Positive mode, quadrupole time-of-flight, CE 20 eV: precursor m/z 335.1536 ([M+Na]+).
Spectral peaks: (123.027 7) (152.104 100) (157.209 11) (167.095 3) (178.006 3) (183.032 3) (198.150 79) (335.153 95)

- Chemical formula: C16H22F2N2O2
- Predicted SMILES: CCOC1CCN(C(=O)NCCc2ccc(F)cc2F)CC1
